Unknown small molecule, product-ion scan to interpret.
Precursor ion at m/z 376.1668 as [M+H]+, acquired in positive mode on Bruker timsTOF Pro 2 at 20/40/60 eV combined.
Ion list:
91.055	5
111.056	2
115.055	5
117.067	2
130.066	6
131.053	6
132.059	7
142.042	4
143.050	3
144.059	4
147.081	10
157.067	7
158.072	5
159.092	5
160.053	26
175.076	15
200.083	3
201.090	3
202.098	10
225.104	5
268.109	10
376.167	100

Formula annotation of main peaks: 268.109 C15H14N3O2+, 202.098 C11H12N3O+, 175.076 C11H11O2+
What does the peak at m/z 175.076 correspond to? C11H11O2+
Identify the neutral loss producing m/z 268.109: C7H8O
Composition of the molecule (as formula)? C22H21N3O3
Moieties: amide; methoxy; benzene ring; pyrimidine
Proposed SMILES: COc1ccc(C2CC2C(=O)Nc2ccc(Oc3nccc(C)n3)cc2)cc1
